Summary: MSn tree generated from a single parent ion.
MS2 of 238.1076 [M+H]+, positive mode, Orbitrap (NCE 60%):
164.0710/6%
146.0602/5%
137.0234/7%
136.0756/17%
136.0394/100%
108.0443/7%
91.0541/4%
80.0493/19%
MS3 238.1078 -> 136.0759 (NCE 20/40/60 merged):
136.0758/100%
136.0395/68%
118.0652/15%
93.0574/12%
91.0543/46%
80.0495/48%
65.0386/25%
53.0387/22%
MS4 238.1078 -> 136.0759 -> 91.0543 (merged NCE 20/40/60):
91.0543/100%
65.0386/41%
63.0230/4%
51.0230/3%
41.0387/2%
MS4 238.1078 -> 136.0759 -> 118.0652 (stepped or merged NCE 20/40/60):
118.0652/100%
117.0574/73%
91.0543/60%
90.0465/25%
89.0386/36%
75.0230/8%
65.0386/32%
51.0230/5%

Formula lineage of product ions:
C12H16NO4+ -(C4H6O3)-> C8H10NO+ -(CH3NO)-> C7H7+
C12H16NO4+ -(C4H6O3)-> C8H10NO+ -(H2O)-> C8H8N+
formula	C12H15NO4
smiles	CCOc1cc(NC(C)=O)ccc1C(=O)OC
name	Ethopabate
